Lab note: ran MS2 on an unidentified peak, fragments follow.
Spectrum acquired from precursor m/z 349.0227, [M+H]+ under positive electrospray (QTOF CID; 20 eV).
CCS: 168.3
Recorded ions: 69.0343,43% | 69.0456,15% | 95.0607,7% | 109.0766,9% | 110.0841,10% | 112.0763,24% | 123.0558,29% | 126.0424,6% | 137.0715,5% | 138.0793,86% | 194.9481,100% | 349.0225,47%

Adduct [M+H]+ -> M = 349.0227 - 1.0073 = 348.0154 Da
Mass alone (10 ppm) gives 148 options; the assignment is C13H11ClF2N2O3S, error +2.1 ppm, RDBE 8.
Which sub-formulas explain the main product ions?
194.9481 C6H2ClF2OS+, loss of C7H10N2O2
138.0793 C7H10N2O+, loss of C6H2ClF2O2S
123.0558 C6H7N2O+, loss of C7H5ClF2O2S
110.0841 C6H10N2+, loss of C7H2ClF2O3S
109.0766 C6H9N2+, loss of C7H3ClF2O3S
95.0607 C5H7N2+, loss of C8H5ClF2O3S
69.0456 C3H5N2+, loss of C10H7ClF2O3S
The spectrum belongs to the C13H11ClF2N2O3S compound Cc1noc(C2CC2)c1NS(=O)(=O)c1c(Cl)ccc(F)c1F.
